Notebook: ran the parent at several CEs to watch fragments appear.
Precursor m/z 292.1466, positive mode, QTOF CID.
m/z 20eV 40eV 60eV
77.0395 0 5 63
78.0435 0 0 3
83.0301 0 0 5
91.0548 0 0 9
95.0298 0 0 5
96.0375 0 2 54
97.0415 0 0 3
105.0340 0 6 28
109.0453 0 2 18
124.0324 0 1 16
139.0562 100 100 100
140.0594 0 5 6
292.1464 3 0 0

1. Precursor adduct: [M+H]+
2. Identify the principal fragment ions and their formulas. 139.0562 C8H8FO+, 109.0453 C7H6F+, 105.0340 C7H5O+, 96.0375 C6H5F+
3. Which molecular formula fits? C15H18FN3O2
4. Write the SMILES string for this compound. COc1ccc(CN2CCC(c3nc(C)no3)C2)cc1F
